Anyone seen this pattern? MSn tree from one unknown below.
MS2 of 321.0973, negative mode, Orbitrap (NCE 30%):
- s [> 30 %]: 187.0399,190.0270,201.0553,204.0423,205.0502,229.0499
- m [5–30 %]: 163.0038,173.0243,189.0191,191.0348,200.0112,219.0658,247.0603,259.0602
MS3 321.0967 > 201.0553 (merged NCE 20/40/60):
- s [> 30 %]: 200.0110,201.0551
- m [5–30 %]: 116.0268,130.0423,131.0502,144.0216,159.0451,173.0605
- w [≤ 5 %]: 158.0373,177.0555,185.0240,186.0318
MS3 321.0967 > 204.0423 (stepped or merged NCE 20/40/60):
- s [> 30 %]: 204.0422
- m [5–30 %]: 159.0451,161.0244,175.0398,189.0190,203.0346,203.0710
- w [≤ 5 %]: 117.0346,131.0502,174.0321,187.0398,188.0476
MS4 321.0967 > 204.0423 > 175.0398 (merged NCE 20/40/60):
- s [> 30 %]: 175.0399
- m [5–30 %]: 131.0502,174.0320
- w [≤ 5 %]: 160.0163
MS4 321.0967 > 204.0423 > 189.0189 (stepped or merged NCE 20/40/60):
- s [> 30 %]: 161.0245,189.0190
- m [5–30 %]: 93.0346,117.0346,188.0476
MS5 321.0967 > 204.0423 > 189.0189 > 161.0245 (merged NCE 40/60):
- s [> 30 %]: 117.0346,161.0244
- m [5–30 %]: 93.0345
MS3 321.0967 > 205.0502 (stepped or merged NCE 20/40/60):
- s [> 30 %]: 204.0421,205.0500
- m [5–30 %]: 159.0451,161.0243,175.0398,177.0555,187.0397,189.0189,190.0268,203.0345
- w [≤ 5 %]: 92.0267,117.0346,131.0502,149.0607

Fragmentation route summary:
C16H17O7- -(C4H8O4)-> C12H9O3-
C16H17O7- -(C5H9O3)-> C11H8O4- -(CHO)-> C10H7O3-
C16H17O7- -(C5H9O3)-> C11H8O4- -(CH3)-> C10H5O4- -(CO)-> C9H5O3-
C16H17O7- -(C5H8O3)-> C11H9O4-
Which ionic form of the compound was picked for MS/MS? [M-H]-
Based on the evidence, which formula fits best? C16H18O7
Report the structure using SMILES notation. Oc1cccc2c1C(=O)C1(O)C(C)OC(CCO)CC1(O)C2=O
